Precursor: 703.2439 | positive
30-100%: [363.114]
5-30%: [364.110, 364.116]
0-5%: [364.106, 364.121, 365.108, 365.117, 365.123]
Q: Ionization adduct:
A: [2M+Na]+
Q: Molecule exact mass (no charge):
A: 340.1257
Q: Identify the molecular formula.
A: C16H21FN2O3S
Q: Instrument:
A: Bruker timsTOF Pro 2
Q: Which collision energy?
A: 20 eV
Q: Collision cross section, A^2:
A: 235.2
